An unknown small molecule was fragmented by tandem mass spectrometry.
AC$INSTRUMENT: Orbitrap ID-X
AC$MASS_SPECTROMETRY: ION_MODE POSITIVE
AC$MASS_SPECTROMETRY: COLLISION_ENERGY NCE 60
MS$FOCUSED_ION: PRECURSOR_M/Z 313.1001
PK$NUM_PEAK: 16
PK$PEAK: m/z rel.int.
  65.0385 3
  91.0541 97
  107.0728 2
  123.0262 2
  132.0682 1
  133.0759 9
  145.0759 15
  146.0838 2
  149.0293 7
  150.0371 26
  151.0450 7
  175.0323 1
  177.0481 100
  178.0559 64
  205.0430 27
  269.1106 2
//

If [M+H]+ is correct, the neutral compound is 313.1001 - 1.0073 = 312.0928 Da.
Considering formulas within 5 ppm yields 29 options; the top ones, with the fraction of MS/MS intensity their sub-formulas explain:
C17H16N2O2S -1.4 ppm, 100%
C12H17ClN6S +1.4 ppm, 100%
C10H13FN8OS +3.6 ppm, 100%
No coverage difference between C17H16N2O2S and C12H17ClN6S was observed; formula = C17H16N2O2S (-1.4 ppm, RDBE 11).
Explained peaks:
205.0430 C10H9N2OS+, loss of C7H8O
178.0559 C9H10N2S+, loss of C8H7O2
177.0481 C9H9N2S+, loss of C8H8O2
91.0541 C7H7+, loss of C10H10N2O2S; benzyl/tropylium
Fragment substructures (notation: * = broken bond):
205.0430 *C(=O)c1sc2nc(C)cc(C)c2c1N
178.0559 *c1sc2nc(C)cc(C)c2c1N
177.0481 *c1sc2nc(C)cc(C)c2c1N
91.0541 *Cc1ccccc1
Compound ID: benzyl 3-amino-4,6-dimethylthieno[2,3-b]pyridine-2-carboxylate; molecular formula C17H16N2O2S; SMILES Cc1cc(C)c2c(N)c(C(=O)OCc3ccccc3)sc2n1
